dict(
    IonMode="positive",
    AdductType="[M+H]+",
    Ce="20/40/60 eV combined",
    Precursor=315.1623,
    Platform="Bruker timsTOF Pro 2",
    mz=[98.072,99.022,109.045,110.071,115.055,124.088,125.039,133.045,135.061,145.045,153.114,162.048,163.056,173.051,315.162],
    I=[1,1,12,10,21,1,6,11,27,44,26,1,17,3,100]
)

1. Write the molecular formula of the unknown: C17H19FN4O
2. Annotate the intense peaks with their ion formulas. 163.056 C10H8FO+, 145.045 C10H6F+, 135.061 C9H8F+, 133.045 C9H6F+, 125.039 C10H5+, 115.055 C9H7+, 110.071 C5H8N3+, 109.045 C7H6F+
3. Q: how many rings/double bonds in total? 10
4. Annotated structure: c1(C2CC2C(=O)N2CCn3c(CC)nnc3C2)ccc(F)cc1
